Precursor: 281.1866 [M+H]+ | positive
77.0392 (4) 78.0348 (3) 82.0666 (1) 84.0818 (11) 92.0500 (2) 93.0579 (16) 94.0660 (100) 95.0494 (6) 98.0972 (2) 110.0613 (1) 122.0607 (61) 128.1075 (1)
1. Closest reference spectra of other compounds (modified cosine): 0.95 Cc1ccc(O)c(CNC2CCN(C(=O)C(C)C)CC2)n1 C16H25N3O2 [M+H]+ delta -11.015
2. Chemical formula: C15H24N2O3
3. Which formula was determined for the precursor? C15H25N2O3+
4. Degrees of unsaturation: 5
5. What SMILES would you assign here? COCC1CN(Cc2nc(C)ccc2O)CC(C)(C)O1
6. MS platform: Bruker timsTOF Pro 2
7. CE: 60 eV
8. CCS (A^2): 166.8
